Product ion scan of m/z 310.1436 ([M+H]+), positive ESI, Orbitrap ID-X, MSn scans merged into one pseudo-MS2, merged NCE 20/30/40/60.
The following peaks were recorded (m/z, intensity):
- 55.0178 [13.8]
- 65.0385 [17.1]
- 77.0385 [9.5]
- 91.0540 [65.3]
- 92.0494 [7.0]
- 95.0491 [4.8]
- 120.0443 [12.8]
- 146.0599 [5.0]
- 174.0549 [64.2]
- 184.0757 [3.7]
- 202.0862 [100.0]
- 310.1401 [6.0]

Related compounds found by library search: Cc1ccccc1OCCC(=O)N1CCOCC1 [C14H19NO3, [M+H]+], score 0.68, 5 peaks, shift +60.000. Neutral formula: C19H19NO3. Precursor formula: C19H20NO3+. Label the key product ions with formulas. 202.0862 C12H12NO2+; 174.0549 C10H8NO2+; 91.0540 C7H7+. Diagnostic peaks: 91.0540 = benzyl/tropylium, 77.0385 = phenyl. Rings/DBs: 11. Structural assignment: O=c1c(CCCOCc2ccccc2)c(O)[nH]c2ccccc12.
